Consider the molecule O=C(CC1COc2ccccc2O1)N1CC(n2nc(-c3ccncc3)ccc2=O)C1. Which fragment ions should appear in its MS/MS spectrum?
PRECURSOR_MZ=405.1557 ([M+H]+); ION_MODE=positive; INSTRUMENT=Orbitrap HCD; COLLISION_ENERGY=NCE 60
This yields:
135.0441 67 C8H7O2+
145.0760 29
147.0553 100
159.0554 37
174.0665 78 C9H8N3O+
200.0823 76 C11H10N3O+
212.0825 98 C12H10N3O+
230.0932 52
